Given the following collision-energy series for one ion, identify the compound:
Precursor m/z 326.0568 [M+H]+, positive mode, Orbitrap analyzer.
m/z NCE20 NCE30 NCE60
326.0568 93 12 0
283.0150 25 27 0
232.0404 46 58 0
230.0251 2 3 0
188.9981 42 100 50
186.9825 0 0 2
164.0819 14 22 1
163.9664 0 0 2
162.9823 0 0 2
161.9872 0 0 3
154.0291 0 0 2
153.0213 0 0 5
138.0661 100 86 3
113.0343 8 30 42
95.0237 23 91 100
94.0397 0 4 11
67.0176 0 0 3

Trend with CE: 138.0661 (C6H8N3O+) dominant early, 95.0237 (C4H3N2O+) dominant late.
Formula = C13H13Cl2N5O
Smiles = c1(Cl)cc(Cl)cnc1N1CCN(C(=O)c2ccn[nH]2)CC1
